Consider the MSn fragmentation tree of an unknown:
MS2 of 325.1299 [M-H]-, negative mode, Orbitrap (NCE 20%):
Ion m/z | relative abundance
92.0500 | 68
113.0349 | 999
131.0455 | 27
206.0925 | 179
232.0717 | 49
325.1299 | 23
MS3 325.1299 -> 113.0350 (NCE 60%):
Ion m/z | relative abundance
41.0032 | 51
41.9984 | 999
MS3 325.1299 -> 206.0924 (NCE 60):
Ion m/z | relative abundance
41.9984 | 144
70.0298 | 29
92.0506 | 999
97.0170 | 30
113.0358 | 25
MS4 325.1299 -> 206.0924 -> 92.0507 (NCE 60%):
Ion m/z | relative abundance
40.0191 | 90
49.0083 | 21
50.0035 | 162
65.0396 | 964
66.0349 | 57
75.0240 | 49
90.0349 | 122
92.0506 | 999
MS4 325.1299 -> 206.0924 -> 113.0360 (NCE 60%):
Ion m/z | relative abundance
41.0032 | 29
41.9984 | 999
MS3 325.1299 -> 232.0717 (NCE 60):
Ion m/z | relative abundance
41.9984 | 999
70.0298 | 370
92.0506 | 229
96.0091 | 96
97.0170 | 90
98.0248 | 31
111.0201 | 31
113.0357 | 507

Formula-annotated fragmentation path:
C17H17N4O3- -(C13H12N2O)-> C4H5N2O2-
C17H17N4O3- -(C7H5NO)-> C10H12N3O2- -(C4H6N2O2)-> C6H6N-
C17H17N4O3- -(C7H5NO)-> C10H12N3O2- -(C6H7N)-> C4H5N2O2-
C17H17N4O3- -(C6H7N)-> C11H10N3O3-
Question: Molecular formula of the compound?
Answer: C17H18N4O3
Question: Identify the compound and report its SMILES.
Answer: O=C(CCC(=O)Nc1ccccc1)NNC(=O)Nc1ccccc1
Question: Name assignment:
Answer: 2-(4-anilino-4-oxobutanoyl)-N-phenylhydrazinecarboxamide
